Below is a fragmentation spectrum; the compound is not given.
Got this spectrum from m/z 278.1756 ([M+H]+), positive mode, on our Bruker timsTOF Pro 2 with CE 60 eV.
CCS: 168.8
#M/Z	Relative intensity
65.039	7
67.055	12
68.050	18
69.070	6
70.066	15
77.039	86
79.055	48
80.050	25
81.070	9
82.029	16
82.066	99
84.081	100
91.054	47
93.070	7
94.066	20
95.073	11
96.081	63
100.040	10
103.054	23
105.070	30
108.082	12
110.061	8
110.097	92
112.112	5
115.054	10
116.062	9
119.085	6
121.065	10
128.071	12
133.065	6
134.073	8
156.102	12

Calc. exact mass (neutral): 277.1678
Which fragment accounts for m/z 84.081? C5H10N+
Proposed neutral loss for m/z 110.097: C9H12O3
Top-ranked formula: C16H23NO3
Suggested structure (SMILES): Cc1ccc(C)c(OCCN2CCCC(C(=O)O)C2)c1
